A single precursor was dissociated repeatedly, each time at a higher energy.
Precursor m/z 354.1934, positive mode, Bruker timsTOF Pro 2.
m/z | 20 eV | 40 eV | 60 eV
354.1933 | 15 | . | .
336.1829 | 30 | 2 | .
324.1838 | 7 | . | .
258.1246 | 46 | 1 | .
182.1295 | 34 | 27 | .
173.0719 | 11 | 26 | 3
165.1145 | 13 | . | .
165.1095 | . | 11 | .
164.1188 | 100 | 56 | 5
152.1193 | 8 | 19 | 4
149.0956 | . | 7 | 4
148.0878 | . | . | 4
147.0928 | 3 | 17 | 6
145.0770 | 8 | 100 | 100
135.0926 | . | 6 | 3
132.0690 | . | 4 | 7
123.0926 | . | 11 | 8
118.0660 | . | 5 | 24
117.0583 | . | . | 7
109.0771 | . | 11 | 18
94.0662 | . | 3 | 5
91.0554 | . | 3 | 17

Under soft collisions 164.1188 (C9H14N3+) leads; under hard collisions 145.0770 (C9H9N2+) leads.
Question: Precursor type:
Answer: [M+H]+
Question: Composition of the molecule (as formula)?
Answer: C19H23N5O2
Question: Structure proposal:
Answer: Cc1nn(C)cc1C1OCCC1NC(=O)Cc1nn(C)c2ccccc12
